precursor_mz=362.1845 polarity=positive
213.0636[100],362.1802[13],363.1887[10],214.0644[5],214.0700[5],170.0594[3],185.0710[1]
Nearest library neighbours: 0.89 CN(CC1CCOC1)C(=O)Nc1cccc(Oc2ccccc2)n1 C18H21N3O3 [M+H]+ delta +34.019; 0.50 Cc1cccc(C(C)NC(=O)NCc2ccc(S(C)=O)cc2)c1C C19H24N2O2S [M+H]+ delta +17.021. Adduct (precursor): [M+Na]+. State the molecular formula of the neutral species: C20H25N3O2. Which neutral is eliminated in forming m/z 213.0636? C10H15N. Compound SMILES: N(C)(C(=O)NCCc1cccc(C(N)=O)c1)C(C)c1ccc(C)cc1. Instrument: Bruker timsTOF Pro 2. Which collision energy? 40 eV. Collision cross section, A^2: 176.0.
